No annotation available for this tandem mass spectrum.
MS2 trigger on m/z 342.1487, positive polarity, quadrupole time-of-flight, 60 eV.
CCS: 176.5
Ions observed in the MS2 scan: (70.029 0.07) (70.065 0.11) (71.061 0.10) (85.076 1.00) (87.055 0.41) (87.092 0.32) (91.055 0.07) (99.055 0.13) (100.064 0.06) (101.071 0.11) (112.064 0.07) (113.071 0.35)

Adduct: [M+H]+. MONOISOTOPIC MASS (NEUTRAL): 341.1409. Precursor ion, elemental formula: C15H24N3O4S+. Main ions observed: 113.071 C5H9N2O+, 99.055 C4H7N2O+, 87.092 C4H11N2+, 87.055 C3H7N2O+, 85.076 C4H9N2+. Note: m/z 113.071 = C5H9N2O+. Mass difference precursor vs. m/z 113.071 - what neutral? C10H15NO3S. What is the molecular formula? C15H23N3O4S. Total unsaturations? 6. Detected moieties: sulfonamide, urea, benzene ring, piperazine. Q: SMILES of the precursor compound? Cc1ccc(OCCNC(=O)N2CCN(S(C)(=O)=O)CC2)cc1. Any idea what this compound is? 4-methanesulfonyl-N-[2-(4-methylphenoxy)ethyl]piperazine-1-carboxamide.
